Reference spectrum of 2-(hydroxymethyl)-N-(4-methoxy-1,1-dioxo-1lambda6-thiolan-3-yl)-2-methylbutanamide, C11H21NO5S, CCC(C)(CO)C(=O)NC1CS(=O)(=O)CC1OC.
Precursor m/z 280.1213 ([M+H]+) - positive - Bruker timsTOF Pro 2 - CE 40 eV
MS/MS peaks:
strong (>30%): 166.0537 [C5H12NO3S+]
medium (5-30%): 69.0570 [C4H7N+] 69.0698 [C5H9+] 70.0646 [C4H8N+] 85.0643 [C5H9O+] 87.0798 [C5H11O+] 134.0275 [C4H8NO2S+] 149.0274 [C5H9O3S+]
weak (<5%): 86.0598 [C4H8NO+] 168.0498 [C8H10NOS+]
